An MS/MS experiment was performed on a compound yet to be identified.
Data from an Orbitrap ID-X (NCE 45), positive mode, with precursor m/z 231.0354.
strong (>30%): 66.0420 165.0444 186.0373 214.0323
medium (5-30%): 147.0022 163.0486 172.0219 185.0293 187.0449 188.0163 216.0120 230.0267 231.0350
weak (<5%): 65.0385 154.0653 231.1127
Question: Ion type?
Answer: [M]+
Question: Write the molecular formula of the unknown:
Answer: C12H9NO2S
Question: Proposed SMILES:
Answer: Cn1c2ccccc2c2cc(C(=O)O)sc21
